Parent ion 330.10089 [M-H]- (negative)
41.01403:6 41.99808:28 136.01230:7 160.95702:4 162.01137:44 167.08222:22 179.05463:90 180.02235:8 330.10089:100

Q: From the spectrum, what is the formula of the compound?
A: C17H18ClN3O2
Q: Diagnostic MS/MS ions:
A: 41.99808 = cyanate
Q: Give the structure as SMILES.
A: NC(=O)C1(NC(=O)c2ccc(Cl)c3ncccc23)CCCCC1
Q: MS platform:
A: Orbitrap ID-X
Q: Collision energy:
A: merged NCE 20/45/60
